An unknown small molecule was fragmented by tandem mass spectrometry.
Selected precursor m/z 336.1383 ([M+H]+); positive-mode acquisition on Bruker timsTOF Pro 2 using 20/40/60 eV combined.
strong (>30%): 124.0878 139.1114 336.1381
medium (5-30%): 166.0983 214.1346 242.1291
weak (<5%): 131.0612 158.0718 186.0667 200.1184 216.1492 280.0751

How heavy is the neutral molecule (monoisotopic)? 335.1304. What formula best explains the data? C16H21N3O3S. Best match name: N-(3-tert-butyl-1-phenyl-1H-pyrazol-5-yl)-2-methanesulfonylacetamide. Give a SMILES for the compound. CC(C)(C)c1cc(NC(=O)CS(C)(=O)=O)n(-c2ccccc2)n1.
